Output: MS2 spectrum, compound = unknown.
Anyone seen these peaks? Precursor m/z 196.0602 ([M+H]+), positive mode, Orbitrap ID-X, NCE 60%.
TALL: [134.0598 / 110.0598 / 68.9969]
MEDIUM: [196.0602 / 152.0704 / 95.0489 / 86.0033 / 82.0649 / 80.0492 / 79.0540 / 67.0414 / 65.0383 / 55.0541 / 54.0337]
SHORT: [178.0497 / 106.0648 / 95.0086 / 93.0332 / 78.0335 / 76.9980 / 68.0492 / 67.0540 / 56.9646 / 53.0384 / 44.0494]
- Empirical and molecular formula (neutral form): C9H9NO4
- Assigned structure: O=C(O)c1c(O)cc(=O)n2c1CCC2
- Identify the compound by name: 7-hydroxy-5-oxo-1,2,3,5-tetrahydroindolizine-8-carboxylic acid
